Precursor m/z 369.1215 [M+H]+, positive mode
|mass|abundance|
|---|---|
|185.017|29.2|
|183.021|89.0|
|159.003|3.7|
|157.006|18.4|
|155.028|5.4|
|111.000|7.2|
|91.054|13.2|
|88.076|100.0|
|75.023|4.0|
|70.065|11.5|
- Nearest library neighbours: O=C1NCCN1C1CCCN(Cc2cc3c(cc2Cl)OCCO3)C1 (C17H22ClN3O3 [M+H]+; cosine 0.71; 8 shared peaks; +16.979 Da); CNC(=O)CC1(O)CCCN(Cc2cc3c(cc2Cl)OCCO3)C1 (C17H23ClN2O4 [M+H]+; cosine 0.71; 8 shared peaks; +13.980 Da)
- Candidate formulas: C16H21FN4OS2 (+0.4 ppm), C17H21ClN2O5 (+0.9 ppm), C19H20N4S2 (+3.5 ppm), C12H21FN4O6S (-6.4 ppm), C13H22ClF5N2S (+8.1 ppm); 120 CHNOPSFCl formulas within 10 ppm
- Formula: C17H21ClN2O5
- Which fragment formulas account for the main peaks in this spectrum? 183.021 C9H8ClO2+; 157.006 C7H6ClO2+; 91.054 C7H7+; 88.076 C4H10NO+; 70.065 C4H8N+
- Proper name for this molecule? 2-(8-chloro-2,3-dihydro-1,4-benzodioxin-6-yl)-N-[1-(morpholin-4-yl)-1-oxopropan-2-yl]acetamide
- SMILES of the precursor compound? CC(NC(=O)Cc1cc(Cl)c2c(c1)OCCO2)C(=O)N1CCOCC1
- MS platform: Bruker timsTOF Pro 2
- CE: 60 eV
- CCS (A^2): 189.0
